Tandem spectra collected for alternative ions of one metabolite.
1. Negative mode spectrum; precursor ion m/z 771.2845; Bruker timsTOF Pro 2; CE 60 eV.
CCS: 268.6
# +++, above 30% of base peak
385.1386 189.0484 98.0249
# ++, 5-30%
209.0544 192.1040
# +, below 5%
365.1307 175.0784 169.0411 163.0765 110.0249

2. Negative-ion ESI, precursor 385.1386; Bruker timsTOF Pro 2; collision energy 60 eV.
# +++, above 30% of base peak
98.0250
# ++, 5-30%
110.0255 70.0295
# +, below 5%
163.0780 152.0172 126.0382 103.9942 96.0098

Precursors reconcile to 386.1459 from 771.2845 as [2M-H]-, 386.1459 from 385.1386 as [M-H]-.
FORMULA	C18H21F3N2O4
FRAGMENTS	from the [2M-H]- precursor, 385.1386 C18H20F3N2O4-; 209.0544 C7H8F3N2O2-; 189.0484 C7H7F2N2O2-; 110.0249 C5H4NO2-; 98.0249 C4H4NO2-
SMILES	Cc1cccc(CC(CNC(=O)C2CC(=O)N(CC(F)(F)F)C2)C(=O)O)c1
NAME	2-[(3-methylphenyl)methyl]-3-{[5-oxo-1-(2,2,2-trifluoroethyl)pyrrolidin-3-yl]formamido}propanoic acid
